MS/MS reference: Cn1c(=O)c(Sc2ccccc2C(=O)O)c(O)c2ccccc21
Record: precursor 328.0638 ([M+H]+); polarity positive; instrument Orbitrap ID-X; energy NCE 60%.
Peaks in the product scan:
79.054 41
91.054 101
106.065 213
116.049 90
121.010 61
134.060 999
137.005 114
149.005 39
174.055 147
177.001 574
226.069 48
266.064 54
